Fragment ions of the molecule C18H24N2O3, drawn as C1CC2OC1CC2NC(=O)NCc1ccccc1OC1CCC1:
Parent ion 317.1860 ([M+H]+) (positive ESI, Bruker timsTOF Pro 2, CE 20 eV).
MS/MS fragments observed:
s [30-100%] at m/z 161.097 [C11H13O+]; 114.092 [C6H12NO+].
m [5-30%] at m/z 317.186 [C18H25N2O3+]; 263.139 [C14H19N2O3+]; 133.065 [C9H9O+]; 119.049 [C8H7O+]; 107.049 [C7H7O+].
w [0-5%] at m/z 91.054 [C7H7+].
